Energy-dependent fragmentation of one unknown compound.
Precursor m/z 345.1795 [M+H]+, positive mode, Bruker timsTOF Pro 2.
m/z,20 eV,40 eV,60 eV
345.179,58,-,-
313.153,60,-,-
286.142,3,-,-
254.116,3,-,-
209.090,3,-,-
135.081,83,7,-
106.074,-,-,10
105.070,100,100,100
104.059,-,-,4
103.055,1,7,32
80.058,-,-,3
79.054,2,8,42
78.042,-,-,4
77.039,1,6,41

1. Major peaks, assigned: 313.153 C16H20F3N2O+, 135.081 C9H11O+, 105.070 C8H9+, 103.055 C8H7+, 79.054 C6H7+, 77.039 C6H5+
2. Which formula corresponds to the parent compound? C17H23F3N2O2
3. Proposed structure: COCc1cccc(CN2CC(NC(C)=O)CCC2C(F)(F)F)c1
4. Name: N-(1-{[3-(methoxymethyl)phenyl]methyl}-6-(trifluoromethyl)piperidin-3-yl)acetamide
